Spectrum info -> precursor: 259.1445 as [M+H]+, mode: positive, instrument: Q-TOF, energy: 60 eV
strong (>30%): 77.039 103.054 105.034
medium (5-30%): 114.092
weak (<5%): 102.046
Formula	C15H18N2O2
Smiles	CC1COCCN1Cc1ncc(-c2ccccc2)o1
Name	3-methyl-4-[(5-phenyl-1,3-oxazol-2-yl)methyl]morpholine
